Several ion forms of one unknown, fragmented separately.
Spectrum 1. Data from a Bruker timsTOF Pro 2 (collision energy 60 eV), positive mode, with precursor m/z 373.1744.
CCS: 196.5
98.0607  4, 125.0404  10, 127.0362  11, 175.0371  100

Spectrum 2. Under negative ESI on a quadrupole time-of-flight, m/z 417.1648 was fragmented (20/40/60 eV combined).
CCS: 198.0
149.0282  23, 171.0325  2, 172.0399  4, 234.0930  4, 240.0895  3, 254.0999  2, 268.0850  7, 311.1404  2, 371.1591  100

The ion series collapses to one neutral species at 372.1671 from 373.1744 as [M+H]+; 372.1666 from 417.1648 as [M+HCOO]-.
Question: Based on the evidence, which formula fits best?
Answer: C18H23F3N2O3
Question: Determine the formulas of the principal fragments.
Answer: from the [M+HCOO]- precursor, 371.1591 C18H22F3N2O3-
Question: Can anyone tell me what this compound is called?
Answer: 2-(6-oxopiperidin-2-yl)-N-{[4-(propan-2-yloxy)-2-(trifluoromethyl)phenyl]methyl}acetamide
Question: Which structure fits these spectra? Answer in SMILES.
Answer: CC(C)Oc1ccc(CNC(=O)CC2CCCC(=O)N2)c(C(F)(F)F)c1
